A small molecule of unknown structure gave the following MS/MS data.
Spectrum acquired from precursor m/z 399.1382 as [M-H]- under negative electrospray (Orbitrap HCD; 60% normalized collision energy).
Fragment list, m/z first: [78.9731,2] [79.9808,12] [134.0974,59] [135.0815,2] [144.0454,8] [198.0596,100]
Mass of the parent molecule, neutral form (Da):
400.1457
Formula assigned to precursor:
C21H23N2O4S-
Formula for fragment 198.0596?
C9H12NO2S-
Which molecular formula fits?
C21H24N2O4S
Calc. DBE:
11
Contained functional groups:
amide; lactam; sulfonamide; benzene ring
What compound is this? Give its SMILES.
CC(C)c1cccc(S(=O)(=O)NC(=O)CCC2Cc3ccccc3NC2=O)c1
